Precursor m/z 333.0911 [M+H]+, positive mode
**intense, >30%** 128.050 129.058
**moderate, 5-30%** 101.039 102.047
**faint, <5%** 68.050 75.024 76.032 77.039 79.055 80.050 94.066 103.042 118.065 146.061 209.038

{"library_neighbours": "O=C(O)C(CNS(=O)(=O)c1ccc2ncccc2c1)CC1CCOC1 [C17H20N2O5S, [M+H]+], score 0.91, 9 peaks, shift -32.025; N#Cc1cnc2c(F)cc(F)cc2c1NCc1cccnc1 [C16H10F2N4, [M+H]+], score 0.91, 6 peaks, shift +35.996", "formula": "C16H16N2O4S", "fragments": "129.058 C9H7N+, 128.050 C9H6N+, 77.039 C6H5+", "name": "7-(quinoline-3-sulfonyl)-7-azabicyclo[2.2.1]heptane-2-carboxylic acid", "smiles": "O=C(O)C1CC2CCC1N2S(=O)(=O)c1cnc2ccccc2c1", "instrument": "Bruker timsTOF Pro 2", "collision_energy": "60 eV", "ccs": "171.7"}
